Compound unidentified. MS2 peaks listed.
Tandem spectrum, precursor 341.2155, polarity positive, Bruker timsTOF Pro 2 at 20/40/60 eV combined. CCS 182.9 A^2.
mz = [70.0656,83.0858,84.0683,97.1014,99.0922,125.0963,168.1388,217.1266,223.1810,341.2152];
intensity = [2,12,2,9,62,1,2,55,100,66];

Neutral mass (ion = [M+H]+): 341.2155 - 1.0073 = 340.2082 Da.
Mass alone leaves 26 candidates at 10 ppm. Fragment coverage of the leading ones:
C12H24N10O2 -0.4 ppm, 100%
C17H26F2N4O +2.2 ppm, 100%
C10H29N8O3P -5.3 ppm, 100%
C10H23F3N10 +6.8 ppm, 100%
C12H29FN6O2S +7.5 ppm, 100%
Equal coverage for C17H26F2N4O and C12H24N10O2 in the MS/MS; the formula we report is C17H26F2N4O (+2.2 ppm, RDBE 6).
The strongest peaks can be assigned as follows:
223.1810 C13H23N2O+, loss of C4H4F2N2
217.1266 C9H15F2N4+, loss of C8H12O
99.0922 C5H11N2+, loss of C12H16F2N2O
97.1014 C7H13+, loss of C10H14F2N4O
83.0858 C6H11+, loss of C11H16F2N4O
Name: 1-(4-{[1-(difluoromethyl)-1H-imidazol-2-yl]methyl}piperazin-1-yl)-2-(1-methylcyclopentyl)ethan-1-one; Formula: C17H26F2N4O; SMILES: CC1(CC(=O)N2CCN(Cc3nccn3C(F)F)CC2)CCCC1
